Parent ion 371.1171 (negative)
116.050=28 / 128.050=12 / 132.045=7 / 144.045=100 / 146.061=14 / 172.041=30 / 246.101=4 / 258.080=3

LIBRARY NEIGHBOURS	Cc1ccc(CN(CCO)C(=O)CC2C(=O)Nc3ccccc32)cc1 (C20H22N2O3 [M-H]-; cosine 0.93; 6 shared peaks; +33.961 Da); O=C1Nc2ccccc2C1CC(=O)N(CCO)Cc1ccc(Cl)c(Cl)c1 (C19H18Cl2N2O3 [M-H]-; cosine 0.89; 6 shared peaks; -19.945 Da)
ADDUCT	[M-H]-
NEUTRAL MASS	372.1241
FORMULA	C20H21ClN2O3
SMILES	O=C1Nc2ccccc2C1CC(=O)N(CCCO)Cc1cccc(Cl)c1
INSTRUMENT	Bruker timsTOF Pro 2
COLLISION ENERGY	40 eV
CCS	185.2
